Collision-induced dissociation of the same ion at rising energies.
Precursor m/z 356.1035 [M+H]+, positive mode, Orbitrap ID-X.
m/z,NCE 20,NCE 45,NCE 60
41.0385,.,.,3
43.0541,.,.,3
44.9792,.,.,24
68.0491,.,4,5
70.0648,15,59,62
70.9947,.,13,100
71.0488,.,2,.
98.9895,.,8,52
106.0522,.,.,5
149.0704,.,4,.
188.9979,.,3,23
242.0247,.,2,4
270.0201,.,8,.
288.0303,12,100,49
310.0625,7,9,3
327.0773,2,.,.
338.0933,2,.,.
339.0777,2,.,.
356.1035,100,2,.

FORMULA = C16H16F3N3OS
SMILES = Cc1sc(-c2ccc(C(F)(F)F)cc2)nc1C(=O)N1CCC(N)C1
